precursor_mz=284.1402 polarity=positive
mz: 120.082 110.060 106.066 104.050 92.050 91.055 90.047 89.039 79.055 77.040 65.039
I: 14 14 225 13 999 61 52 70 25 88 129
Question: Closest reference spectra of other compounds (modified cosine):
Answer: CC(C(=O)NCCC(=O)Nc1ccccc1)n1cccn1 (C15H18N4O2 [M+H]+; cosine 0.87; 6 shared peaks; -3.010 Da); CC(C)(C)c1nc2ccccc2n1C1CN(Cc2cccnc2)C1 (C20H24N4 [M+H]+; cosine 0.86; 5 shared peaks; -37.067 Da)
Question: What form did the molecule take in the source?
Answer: [M+H]+
Question: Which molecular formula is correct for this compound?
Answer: C16H17N3O2
Question: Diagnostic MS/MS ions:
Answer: 91.055 = benzyl/tropylium; 77.040 = phenyl
Question: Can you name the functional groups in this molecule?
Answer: amide; benzene ring; pyridine
Question: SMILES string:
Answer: CNC(=O)Cc1ccc(NC(=O)c2cccc(C)n2)cc1
Question: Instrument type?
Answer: Bruker timsTOF Pro 2
Question: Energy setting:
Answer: 60 eV
Question: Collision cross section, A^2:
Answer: 166.9
